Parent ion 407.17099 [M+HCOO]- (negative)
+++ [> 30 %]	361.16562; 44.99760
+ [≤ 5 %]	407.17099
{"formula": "C20H26O6", "fragments": "361.16562 C20H25O6-; 44.99760 CHO2-", "neutral_losses": "CH2O2 (formic acid from the adduct) to 361.16562", "class": "Lipids and lipid-like molecules / Prenol lipids", "groups": "lactone, ketone, alcohol", "name": "Enmein, 13-deoxy-19-hydroxy-, (19R)-", "smiles": "C=C1C(=O)C23C(=O)OC4CCC(C)(C)C5C(O)OCC45C2CCC1C3O", "instrument": "Orbitrap ID-X", "collision_energy": "NCE 15%"}
